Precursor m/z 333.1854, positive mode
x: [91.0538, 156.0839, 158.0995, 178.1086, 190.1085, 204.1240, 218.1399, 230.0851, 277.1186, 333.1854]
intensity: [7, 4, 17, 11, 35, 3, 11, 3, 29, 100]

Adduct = [M+H]+
Formula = C16H24N6S
Groups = tertiary amine, thioether, imidazole, pyrimidine
Smiles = Cn1cnc2c(N3CCCN(C4CCSCC4)CC3)ncnc21
Instrument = Orbitrap ID-X
Collision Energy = NCE 20%
